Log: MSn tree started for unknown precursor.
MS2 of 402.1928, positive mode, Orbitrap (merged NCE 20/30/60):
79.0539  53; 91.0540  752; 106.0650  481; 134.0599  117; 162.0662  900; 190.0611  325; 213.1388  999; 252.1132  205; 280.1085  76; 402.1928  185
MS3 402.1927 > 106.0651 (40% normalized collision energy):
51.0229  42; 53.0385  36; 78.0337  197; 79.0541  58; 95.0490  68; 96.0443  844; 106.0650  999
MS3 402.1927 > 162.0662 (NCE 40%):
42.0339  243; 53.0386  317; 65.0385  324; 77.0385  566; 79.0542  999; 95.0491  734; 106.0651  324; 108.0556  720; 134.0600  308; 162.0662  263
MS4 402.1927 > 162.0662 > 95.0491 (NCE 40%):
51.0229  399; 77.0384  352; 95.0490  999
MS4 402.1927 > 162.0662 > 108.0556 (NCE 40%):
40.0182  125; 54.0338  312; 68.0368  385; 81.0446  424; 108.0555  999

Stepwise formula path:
C23H24N5O2+ -(C16H16N4O2)-> C7H8N+
C23H24N5O2+ -(C15H16N2O)-> C8H8N3O+ -(C3H2O)-> C5H6N3+
1. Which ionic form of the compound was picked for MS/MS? [M+H]+
2. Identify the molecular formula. C23H23N5O2
3. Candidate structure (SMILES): Cc1nc2cc[nH]n2c(=O)c1CC(=O)N(Cc1ccccc1)C(C)c1ccccn1
